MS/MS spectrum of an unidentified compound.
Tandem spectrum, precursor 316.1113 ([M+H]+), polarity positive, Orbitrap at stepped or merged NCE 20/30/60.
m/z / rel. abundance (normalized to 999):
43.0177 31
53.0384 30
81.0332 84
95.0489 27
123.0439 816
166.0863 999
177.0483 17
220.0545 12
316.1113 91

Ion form [M+H]+; neutral M computed as 316.1113 - 1.0073 = 315.1040.
Formula: C16H17N3O2S, -0.4 ppm, RDBE 10 (one of 24 candidates at 5 ppm).
Which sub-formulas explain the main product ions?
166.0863 C9H12NO2+, loss of C7H6N2S
123.0439 C7H7O2+, loss of C9H11N3S
81.0332 C5H5O+, loss of C11H13N3OS
43.0177 C2H3O+, loss of C14H15N3OS
Interpreted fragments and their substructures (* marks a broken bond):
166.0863 *CCNC(=O)c1cc(C)oc1C
123.0439 *C(=O)c1cc(C)oc1C
Structure: Cc1cc(C(=O)NCCn2ccc(-c3cccs3)n2)c(C)o1 (C16H17N3O2S).
